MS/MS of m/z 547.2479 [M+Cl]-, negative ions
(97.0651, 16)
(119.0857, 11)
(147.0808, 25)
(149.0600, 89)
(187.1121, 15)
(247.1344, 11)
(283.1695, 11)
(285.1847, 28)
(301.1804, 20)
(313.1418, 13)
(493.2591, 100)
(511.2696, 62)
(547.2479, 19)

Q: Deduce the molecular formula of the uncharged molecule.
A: C30H40O7
Q: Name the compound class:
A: Prenol lipids
Q: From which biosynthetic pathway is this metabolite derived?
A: Terpenoids; Triterpenoids; Lanostane, Tirucallane and Euphane triterpenoids
Q: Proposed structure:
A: CC(=CC(=O)CC(C)C(=O)O)C1CC(=O)C2(C)C3=C(C(=O)CC12C)C1(C)CCC(=O)C(C)(C)C1CC3O
Q: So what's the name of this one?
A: Ganoderenic Acid D
Q: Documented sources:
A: Ganoderma lucidum, Ganoderma applanatum and 1 more
Q: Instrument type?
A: Orbitrap ID-X
Q: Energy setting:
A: stepped or merged NCE 15/20/60
